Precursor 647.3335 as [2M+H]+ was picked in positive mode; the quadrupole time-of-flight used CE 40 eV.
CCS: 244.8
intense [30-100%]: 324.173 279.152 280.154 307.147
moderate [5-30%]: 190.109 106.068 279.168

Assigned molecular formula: C19H21N3O2
Elucidated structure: CC1CC(C(N)=O)c2ccccc2N1Cc1ccc(C(N)=O)cc1
Name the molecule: 1-[(4-carbamoylphenyl)methyl]-2-methyl-1,2,3,4-tetrahydroquinoline-4-carboxamide
